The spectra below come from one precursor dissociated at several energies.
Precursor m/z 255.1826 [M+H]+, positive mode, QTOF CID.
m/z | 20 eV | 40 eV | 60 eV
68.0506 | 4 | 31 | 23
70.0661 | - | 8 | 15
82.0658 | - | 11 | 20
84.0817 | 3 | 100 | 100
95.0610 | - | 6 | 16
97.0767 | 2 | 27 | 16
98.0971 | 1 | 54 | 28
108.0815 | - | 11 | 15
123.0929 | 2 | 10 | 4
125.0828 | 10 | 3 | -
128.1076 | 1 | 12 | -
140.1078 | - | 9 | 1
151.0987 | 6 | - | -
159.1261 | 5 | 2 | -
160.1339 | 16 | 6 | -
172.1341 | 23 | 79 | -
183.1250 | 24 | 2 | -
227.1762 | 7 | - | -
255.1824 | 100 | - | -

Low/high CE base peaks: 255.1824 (C12H23N4O2+) / 84.0817 (C5H10N+).
Fragments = 183.1250 C8H15N4O+, 172.1341 C9H18NO2+, 160.1339 C8H18NO2+, 128.1076 C7H14NO+, 108.0815 C7H10N+, 98.0971 C6H12N+, 84.0817 C5H10N+, 82.0658 C5H8N+
Formula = C12H22N4O2
Smiles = COCC1CN(Cc2cn(C)nn2)CC(C)(C)O1
